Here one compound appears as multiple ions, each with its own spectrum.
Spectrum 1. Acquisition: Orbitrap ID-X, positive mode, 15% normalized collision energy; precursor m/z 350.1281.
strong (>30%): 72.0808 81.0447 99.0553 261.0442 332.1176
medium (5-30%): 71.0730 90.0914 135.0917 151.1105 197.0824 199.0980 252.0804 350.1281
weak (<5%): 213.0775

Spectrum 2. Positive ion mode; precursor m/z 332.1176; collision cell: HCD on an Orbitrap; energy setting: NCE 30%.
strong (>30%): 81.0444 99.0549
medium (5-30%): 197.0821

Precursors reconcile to 349.1208 from 350.1281 as [M+H]+, 349.1209 from 332.1176 as [M+H-H2O]+.
Formula	C15H19N5O3S
Fragments	from the [M+H-H2O]+ precursor, 197.0821 C11H9N4+; 81.0444 C4H5N2+
Smiles	O=S(=O)(NCC(C)(C)O)c1ccc(C#N)cc1NCc1ccn[nH]1
